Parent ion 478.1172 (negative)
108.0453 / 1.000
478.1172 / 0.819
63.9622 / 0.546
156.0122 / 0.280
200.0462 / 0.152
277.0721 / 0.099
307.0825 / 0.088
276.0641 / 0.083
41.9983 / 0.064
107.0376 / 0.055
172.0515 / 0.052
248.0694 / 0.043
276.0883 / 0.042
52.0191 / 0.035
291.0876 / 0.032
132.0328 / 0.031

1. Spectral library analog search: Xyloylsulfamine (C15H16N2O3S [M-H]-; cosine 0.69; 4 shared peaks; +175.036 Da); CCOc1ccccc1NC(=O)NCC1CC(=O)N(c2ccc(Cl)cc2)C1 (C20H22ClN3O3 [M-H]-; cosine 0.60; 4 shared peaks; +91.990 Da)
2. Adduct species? [M-H]-
3. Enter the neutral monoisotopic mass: 479.1263
4. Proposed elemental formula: C23H21N5O5S
5. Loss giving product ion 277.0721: C8H11NO3S
6. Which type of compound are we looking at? Pyrimidines and pyrimidine derivatives
7. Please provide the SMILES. COc1ccccc1Oc1c(NS(=O)(=O)c2ccc(C)cn2)nc(-c2ccncc2)nc1OC
8. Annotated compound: Avosentan
9. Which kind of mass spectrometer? Orbitrap ID-X, MSn scans merged into one pseudo-MS2
10. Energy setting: stepped or merged NCE 20/40/45/60
